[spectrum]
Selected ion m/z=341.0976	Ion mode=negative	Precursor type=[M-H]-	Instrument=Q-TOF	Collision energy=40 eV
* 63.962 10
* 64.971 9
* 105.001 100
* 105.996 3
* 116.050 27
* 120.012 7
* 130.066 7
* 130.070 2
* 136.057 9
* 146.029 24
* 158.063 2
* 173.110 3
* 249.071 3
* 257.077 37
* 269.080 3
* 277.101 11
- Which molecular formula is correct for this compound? C15H19FN2O4S
- Which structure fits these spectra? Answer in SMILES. O=C(O)c1ccc(CN2CCN(S(=O)(=O)C3CC3)CC2)c(F)c1
